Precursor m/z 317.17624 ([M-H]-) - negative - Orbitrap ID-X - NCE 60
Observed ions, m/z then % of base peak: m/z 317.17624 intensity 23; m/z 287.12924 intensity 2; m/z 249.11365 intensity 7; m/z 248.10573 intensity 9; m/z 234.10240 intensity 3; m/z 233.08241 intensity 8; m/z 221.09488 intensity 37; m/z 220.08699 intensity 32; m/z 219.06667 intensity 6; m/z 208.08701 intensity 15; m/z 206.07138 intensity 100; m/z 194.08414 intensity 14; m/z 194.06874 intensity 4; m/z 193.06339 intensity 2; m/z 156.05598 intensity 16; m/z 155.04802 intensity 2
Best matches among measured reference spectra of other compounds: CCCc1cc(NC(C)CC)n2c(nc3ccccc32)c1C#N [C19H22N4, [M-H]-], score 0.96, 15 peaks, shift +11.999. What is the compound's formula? C20H22N4. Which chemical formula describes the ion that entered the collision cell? C20H21N4-. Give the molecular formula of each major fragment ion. 249.11365 C15H13N4-, 248.10573 C15H12N4-, 233.08241 C14H9N4-, 221.09488 C14H11N3-, 220.08699 C14H10N3-, 219.06667 C13H7N4-, 208.08701 C13H10N3-, 206.07138 C13H8N3-. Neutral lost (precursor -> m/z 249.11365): C5H8. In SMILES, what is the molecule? CCCc1cc(NC2CCCC2)n2c(nc3ccccc32)c1C#N.
